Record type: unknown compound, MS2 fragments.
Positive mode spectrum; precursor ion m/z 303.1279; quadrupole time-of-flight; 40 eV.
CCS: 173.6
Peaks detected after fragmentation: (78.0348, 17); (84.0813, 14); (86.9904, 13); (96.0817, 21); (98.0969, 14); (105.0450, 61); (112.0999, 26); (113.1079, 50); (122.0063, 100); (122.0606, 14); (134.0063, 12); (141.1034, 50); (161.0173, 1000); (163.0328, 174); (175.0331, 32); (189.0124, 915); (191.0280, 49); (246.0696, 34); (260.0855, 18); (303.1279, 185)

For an [M+H]+ ion, the uncharged species has mass 303.1279 - 1.0073 = 302.1206 Da.
There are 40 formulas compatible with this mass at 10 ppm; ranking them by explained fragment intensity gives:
C15H18N4OS +1.6 ppm, 95%
C14H20ClFN2O2 +2.9 ppm, 91%
C9H17F3N4O4 +1.4 ppm, 88%
C8H15FN10S +6.7 ppm, 57%
C7H20ClFN8S +0.7 ppm, 48%
Taking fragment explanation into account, C15H18N4OS ranks highest (+1.6 ppm; RDBE 9).
MS2 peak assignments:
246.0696 C12H12N3OS+, loss of C3H7N
191.0280 C9H7N2OS+, loss of C6H12N2
189.0124 C9H5N2OS+, loss of C6H14N2
163.0328 C8H7N2S+, loss of C7H12N2O
161.0173 C8H5N2S+, loss of C7H14N2O
141.1034 C7H13N2O+, loss of C8H6N2S
113.1079 C6H13N2+, loss of C9H6N2OS
105.0450 C6H5N2+, loss of C9H14N2OS
Putative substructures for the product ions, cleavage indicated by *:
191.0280 *C(=O)c1cnc(-c2ccccn2)s1
189.0124 *C(=O)c1cnc(-c2ccccn2)s1
163.0328 *c1cnc(-c2ccccn2)s1
161.0173 *c1cnc(-c2ccccn2)s1
Answer: C15H18N4OS, CC1CN(C(=O)c2cnc(-c3ccccn3)s2)CC(C)N1
